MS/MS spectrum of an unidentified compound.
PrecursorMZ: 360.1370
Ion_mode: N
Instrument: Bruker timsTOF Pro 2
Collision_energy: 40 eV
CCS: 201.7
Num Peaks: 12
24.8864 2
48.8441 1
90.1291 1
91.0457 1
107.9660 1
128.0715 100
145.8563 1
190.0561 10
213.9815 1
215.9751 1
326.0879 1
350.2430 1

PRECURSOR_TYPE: [M-H]-
Molecular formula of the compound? C18H20FN3O4
What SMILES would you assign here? Cc1ccc(-c2noc(CCC(=O)N3CCCC(C(=O)O)C3)n2)cc1F
